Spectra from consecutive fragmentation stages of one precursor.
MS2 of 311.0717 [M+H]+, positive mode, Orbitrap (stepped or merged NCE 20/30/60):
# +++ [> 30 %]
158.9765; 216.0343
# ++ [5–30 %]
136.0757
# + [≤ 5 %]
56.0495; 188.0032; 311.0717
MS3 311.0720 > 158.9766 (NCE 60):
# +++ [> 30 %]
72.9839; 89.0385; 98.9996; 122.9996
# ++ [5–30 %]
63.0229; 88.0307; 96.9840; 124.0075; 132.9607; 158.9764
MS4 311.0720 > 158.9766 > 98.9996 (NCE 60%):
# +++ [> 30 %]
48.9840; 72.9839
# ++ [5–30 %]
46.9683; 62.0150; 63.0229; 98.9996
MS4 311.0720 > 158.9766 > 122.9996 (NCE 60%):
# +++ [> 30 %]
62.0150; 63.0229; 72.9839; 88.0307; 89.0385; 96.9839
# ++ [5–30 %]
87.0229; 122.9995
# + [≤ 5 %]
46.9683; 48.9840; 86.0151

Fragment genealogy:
C15H17Cl2N2O+ -(C8H12N2O)-> C7H5Cl2+ -(C2HCl)-> C5H4Cl+
C15H17Cl2N2O+ -(C8H12N2O)-> C7H5Cl2+ -(ClH)-> C7H4Cl+
Anyone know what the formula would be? C15H16Cl2N2O. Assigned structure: Clc1cccc(CNCCCOc2ccccn2)c1Cl. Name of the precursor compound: N-(2,3-dichlorobenzyl)-3-(pyridin-2-yloxy)propan-1-amine.
